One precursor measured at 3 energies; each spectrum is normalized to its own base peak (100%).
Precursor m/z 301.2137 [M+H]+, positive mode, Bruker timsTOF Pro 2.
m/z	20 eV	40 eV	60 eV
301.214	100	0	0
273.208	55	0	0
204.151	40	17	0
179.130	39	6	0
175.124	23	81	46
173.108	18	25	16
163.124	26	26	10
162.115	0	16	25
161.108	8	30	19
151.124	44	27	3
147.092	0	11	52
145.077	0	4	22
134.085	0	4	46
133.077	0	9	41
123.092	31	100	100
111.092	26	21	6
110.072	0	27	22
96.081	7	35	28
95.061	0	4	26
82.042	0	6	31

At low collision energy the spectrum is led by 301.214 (C16H25N6+); at high energy, 123.092 (C7H11N2+) takes over.
- Chemical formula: C16H24N6
- Give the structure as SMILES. CCn1nncc1CN1CCCC1c1nc2c([nH]1)CCCC2
- Can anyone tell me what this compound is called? 2-{1-[(1-ethyl-1H-1,2,3-triazol-5-yl)methyl]pyrrolidin-2-yl}-4,5,6,7-tetrahydro-1H-1,3-benzodiazole
